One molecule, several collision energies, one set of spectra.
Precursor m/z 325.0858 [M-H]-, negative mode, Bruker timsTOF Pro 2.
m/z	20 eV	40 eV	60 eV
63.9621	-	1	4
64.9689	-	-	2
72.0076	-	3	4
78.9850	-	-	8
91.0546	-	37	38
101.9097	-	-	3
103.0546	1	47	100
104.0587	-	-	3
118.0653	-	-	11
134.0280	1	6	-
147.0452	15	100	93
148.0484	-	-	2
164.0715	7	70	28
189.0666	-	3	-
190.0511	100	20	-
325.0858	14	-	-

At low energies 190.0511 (C10H8NO3-) dominates the spectrum; 103.0546 (C8H7-) does so at high energies.
1. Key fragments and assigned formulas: 190.0511 C10H8NO3-, 164.0715 C9H10NO2-, 147.0452 C9H7O2-, 118.0653 C8H8N-, 103.0546 C8H7-, 91.0546 C7H7-
2. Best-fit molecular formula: C14H18N2O5S
3. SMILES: O=C(O)C(Cc1ccccc1)NC(=O)N1CCS(=O)(=O)CC1
